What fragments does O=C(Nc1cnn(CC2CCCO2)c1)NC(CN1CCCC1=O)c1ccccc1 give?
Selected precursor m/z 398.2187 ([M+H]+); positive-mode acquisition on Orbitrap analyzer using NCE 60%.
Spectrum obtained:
|ProductMz|Int.|ion|
|:---|:---|:---|
|43.018|18|C2H3O+|
|67.054|21|C5H7+|
|69.033|40|C4H5O+|
|84.055|13|C3H6N3+|
|85.065|22|C5H9O+|
|91.054|12|C7H7+|
|105.070|12|C8H9+|
|120.081|21|C8H10N+|
|160.112|17|C11H14N+|
|168.113|34|C8H14N3O+|
|170.097|26|C12H12N+|
|188.107|100|C12H14NO+|
